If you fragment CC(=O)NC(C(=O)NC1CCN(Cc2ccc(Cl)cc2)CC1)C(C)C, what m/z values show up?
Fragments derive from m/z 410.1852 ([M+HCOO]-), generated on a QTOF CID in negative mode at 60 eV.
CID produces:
98.0608=0.02 [C5H8NO-]
115.0882=0.31 [C5H11N2O-]
125.0167=0.06 [C7H6Cl-]
166.0422=0.15 [C9H9ClN-]
322.1682=1.00 [C17H25ClN3O-]
Ion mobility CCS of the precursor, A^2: 203.8
